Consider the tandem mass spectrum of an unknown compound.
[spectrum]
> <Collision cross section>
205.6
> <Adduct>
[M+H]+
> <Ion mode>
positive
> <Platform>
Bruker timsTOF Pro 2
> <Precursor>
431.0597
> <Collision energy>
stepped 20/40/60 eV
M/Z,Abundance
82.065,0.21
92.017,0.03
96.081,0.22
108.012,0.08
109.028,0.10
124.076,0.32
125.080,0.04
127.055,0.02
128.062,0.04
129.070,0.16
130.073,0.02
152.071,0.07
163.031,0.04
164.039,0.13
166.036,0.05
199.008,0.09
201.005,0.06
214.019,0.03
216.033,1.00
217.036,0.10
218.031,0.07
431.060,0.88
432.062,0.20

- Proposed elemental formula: C18H20Cl2N2O4S
- Annotated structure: Cc1oc(S(=O)(=O)N(C)C)cc1C(=O)N1CCc2c(Cl)cc(Cl)cc2C1C
- Identify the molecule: 4-(5,7-dichloro-1-methyl-1,2,3,4-tetrahydroisoquinoline-2-carbonyl)-N,N,5-trimethylfuran-2-sulfonamide
